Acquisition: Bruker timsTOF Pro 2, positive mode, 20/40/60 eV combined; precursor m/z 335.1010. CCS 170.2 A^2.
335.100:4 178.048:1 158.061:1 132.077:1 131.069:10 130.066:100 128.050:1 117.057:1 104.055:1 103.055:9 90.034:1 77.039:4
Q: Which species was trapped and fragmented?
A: [M+H]+
Q: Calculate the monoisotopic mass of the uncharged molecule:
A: 334.0929
Q: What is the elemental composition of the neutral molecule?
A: C17H13F3N2O2
Q: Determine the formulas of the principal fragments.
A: 77.039 C6H5+
Q: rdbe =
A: 11
Q: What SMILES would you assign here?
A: O(c1ccccc1NC(=O)Cc1c[nH]c2ccccc12)C(F)(F)F
